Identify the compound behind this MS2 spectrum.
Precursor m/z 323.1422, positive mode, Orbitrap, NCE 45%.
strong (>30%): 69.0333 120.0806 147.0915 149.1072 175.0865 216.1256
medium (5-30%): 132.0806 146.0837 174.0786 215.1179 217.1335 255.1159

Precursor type [M+H]+; M(neutral) = 323.1422 - 1.0073 = 322.1349 Da.
At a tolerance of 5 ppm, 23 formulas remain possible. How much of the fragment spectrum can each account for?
C16H22N2O3S -0.6 ppm, 100%
C14H16F2N6O -1.4 ppm, 100%
C10H23N6O2PS +2.6 ppm, 83%
C9H19FN8O2S +4.2 ppm, 100%
Both C16H22N2O3S and C14H16F2N6O annotate the same product ions, yet the formula is C16H22N2O3S (-0.6 ppm, RDBE 7).
MS2 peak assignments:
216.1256 C13H16N2O+, loss of C3H7O2S
175.0865 C10H11N2O+, loss of C6H12O2S
149.1072 C9H13N2+, loss of C7H10O3S
120.0806 C8H10N+, loss of C8H13NO3S
69.0333 C4H5O+, loss of C12H18N2O2S
The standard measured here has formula C16H22N2O3S and structure CC(C)S(=O)(=O)Nc1ccc2c(c1)CN(C(=O)C1CC1)CC2.
